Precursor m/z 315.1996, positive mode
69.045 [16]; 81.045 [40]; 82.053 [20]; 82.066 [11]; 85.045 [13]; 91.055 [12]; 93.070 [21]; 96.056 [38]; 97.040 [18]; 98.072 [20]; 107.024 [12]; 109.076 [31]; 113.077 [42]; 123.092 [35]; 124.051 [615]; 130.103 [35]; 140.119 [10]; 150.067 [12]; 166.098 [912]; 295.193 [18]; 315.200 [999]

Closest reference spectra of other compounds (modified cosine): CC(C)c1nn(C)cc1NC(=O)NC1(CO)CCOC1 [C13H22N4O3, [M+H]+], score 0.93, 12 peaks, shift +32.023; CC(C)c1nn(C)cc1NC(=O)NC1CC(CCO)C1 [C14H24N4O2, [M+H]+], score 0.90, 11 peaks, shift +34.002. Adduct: [M+H]+. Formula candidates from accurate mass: C17H28ClFN2 (-0.6 ppm), C10H22N10O2 (-1.3 ppm), C15H24F2N4O (+1.6 ppm); 17 CHNOPSFCl formulas within 10 ppm. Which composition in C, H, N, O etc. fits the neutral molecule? C15H24F2N4O. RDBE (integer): 5. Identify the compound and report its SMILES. CC(C)c1nn(C)cc1NC(=O)NCCC1CCC(F)(F)C1. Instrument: Bruker timsTOF Pro 2. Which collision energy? stepped 20/40/60 eV. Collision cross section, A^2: 181.6.
